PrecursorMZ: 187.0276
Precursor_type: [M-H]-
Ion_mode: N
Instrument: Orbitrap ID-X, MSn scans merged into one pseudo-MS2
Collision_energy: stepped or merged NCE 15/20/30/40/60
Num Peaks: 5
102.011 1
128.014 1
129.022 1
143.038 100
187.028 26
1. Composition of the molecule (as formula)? C7H9ClN2O2
2. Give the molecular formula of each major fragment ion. 143.038 C6H8ClN2-
3. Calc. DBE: 4
4. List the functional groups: carboxylic acid; pyrazole; aryl chloride
5. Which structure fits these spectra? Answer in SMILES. Cc1nn(CC(=O)O)c(C)c1Cl
